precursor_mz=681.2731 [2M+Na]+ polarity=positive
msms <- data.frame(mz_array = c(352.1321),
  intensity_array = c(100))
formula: C22H19NO2
precursor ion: C44H38N2NaO4+
instrument: Bruker timsTOF Pro 2
collision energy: 40 eV
ccs: 259.4
